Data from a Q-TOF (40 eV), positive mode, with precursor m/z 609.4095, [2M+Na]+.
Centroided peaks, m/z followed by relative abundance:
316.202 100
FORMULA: C16H27N3O2
